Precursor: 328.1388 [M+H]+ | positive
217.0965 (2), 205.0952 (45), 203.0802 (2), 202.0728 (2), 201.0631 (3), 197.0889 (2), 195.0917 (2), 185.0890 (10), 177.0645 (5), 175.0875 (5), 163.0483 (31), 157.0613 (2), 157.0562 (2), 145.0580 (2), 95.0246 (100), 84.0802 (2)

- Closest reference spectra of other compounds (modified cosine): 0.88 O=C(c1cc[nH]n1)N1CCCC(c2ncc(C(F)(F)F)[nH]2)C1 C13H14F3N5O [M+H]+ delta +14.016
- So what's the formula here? C14H16F3N5O
- Determine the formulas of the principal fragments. 205.0952 C9H12F3N2+; 185.0890 C9H11F2N2+; 177.0645 C7H8F3N2+; 163.0483 C6H6F3N2+; 95.0246 C4H3N2O+
- Enter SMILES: C1CCN(C(=O)c2cc[nH]n2)CC1c1nc(C(F)(F)F)cn1C
- MS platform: Bruker timsTOF Pro 2
- Energy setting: 60 eV
- CCS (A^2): 166.5
